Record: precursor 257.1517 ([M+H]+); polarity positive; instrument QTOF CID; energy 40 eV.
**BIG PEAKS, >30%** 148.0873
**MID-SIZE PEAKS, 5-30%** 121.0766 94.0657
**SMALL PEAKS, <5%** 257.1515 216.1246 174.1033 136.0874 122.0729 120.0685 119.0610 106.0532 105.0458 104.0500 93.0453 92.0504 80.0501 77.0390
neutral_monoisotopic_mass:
256.1436
Can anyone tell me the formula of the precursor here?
C13H17N6+
What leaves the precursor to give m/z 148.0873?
C5H7N3
Provide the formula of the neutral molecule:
C13H16N6
Proposed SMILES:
Cc1nc(C2CN(c3cc(C4CC4)ncn3)C2)n[nH]1
Chemical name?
4-cyclopropyl-6-[3-(5-methyl-1H-1,2,4-triazol-3-yl)azetidin-1-yl]pyrimidine
